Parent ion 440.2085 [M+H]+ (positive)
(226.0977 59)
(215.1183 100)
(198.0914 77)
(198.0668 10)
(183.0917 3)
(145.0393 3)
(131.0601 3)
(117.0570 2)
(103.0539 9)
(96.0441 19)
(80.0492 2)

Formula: C26H25N5O2
Fragments: 226.0977 C13H12N3O+; 215.1183 C13H15N2O+; 198.0914 C13H12NO+; 198.0668 C11H8N3O+; 96.0441 C5H6NO+
Smiles: O=C(Nc1cc(C2CC2)nn1-c1ccccc1)NC(Cn1ccccc1=O)c1ccccc1
Instrument: Orbitrap ID-X
Collision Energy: stepped or merged NCE 15/20/60
